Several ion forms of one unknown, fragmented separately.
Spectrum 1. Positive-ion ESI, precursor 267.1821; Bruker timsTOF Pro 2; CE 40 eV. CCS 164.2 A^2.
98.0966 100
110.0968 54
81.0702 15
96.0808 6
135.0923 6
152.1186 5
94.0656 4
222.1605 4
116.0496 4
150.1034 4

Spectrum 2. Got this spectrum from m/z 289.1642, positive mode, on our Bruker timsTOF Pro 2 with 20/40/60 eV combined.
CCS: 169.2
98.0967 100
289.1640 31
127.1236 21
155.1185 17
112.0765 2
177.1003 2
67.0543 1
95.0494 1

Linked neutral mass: 266.1748 from 267.1821 as [M+H]+; 266.1750 from 289.1642 as [M+Na]+
formula	C13H22N4O2
fragments	from the [M+H]+ precursor, 135.0923 C8H11N2+; 110.0968 C7H12N+; 98.0966 C6H12N+; 96.0808 C6H10N+; 81.0702 C6H9+
smiles	C1CCCC1(C(N)=O)N(C)Cc1noc(CCC)n1
name	1-{methyl[(5-propyl-1,2,4-oxadiazol-3-yl)methyl]amino}cyclopentane-1-carboxamide
